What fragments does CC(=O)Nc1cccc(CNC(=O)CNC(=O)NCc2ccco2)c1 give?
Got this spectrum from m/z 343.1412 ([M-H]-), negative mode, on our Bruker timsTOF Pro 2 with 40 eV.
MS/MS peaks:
major [30-100%]: 178.0992, 220.1095. moderate [5-30%]: 121.0771, 134.0617, 163.0872, 204.0778. minor [0-5%]: 92.0513.
Ion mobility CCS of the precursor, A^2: 176.7
